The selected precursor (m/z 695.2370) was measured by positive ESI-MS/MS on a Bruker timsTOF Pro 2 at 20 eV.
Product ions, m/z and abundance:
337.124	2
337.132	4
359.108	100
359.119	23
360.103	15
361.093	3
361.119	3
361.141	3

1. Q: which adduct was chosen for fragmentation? [2M+Na]+
2. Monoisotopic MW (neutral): 336.1222
3. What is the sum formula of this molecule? C18H16N4O3
